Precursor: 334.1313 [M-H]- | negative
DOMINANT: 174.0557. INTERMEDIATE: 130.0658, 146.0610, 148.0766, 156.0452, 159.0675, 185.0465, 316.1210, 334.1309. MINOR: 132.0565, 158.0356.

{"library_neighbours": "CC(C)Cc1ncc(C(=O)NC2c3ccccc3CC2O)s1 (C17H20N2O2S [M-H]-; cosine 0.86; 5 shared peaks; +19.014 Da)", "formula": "C18H17N5O2", "fragments": "316.1210 C18H14N5O-, 185.0465 C9H5N4O-, 174.0557 C10H8NO2-, 159.0675 C8H7N4-, 156.0452 C10H6NO-, 148.0766 C9H10NO-, 146.0610 C9H8NO-, 130.0658 C9H8N-", "smiles": "C(=O)(Nc1cnn(-c2ccccn2)c1)NC1c2ccccc2CC1O", "name": "3-(2-hydroxy-2,3-dihydro-1H-inden-1-yl)-1-[1-(pyridin-2-yl)-1H-pyrazol-4-yl]urea", "instrument": "Bruker timsTOF Pro 2", "collision_energy": "20 eV", "ccs": "186.7"}
